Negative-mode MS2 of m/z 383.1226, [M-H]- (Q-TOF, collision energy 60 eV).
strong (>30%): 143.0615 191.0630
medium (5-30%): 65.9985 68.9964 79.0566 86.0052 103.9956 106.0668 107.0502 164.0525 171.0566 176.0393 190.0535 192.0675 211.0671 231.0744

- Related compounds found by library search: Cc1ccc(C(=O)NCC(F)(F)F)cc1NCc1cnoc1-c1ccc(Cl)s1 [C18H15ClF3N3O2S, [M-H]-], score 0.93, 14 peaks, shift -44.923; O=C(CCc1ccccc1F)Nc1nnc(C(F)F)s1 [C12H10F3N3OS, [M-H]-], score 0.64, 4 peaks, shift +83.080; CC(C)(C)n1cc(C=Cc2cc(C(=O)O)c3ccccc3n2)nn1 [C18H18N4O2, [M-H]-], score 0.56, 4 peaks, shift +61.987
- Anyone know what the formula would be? C18H19F3N2O4
- Note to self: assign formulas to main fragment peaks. 191.0630 C10H8FN2O-, 143.0615 C9H7N2-, 86.0052 C3HFNO-
- Output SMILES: Cc1ccc(C(=O)NCC(F)(F)F)cc1NC(=O)C1CC=CCC1C(=O)O
